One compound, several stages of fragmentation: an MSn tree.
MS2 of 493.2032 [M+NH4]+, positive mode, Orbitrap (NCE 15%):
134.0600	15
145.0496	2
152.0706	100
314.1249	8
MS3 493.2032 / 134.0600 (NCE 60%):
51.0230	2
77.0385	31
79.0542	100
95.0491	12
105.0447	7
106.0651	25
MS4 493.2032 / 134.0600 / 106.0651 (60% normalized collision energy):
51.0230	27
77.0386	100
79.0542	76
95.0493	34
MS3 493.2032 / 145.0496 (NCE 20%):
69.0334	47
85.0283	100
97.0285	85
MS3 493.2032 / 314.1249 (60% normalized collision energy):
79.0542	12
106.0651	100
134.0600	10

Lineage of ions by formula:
C20H33N2O12+, minus C12H25NO11 gives C8H8NO+, minus CO gives C7H8N+
C20H33N2O12+, minus C14H24N2O8 gives C6H9O4+
C20H33N2O12+, minus C6H13NO5 gives C14H20NO7+
Formula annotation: C20H29NO12
Class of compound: Lipids and lipid-like molecules > Fatty Acyls > Fatty acyl glycosides
Identify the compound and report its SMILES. NC(=O)C(OC1OC(COC2OC(CO)C(O)C(O)C2O)C(O)C(O)C1O)c1ccccc1
